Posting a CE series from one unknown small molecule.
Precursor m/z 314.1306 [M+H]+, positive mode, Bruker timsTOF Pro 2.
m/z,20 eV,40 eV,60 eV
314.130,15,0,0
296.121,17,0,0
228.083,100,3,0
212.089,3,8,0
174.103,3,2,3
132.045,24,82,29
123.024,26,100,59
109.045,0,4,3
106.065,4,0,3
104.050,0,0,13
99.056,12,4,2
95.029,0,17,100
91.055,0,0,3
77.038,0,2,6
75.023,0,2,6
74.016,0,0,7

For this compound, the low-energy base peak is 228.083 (C14H11FNO+) and the high-energy base peak is 95.029 (C6H4F+).
1. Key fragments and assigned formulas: 296.121 C17H15FN3O+; 228.083 C14H11FNO+; 132.045 C8H6NO+; 123.024 C7H4FO+; 104.050 C7H6N+; 99.056 C4H7N2O+; 95.029 C6H4F+
2. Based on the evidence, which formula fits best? C17H16FN3O2
3. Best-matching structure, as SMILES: O=C(Nc1ccccc1CN1CCNC1=O)c1ccc(F)cc1
4. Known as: 4-fluoro-N-{2-[(2-oxoimidazolidin-1-yl)methyl]phenyl}benzamide
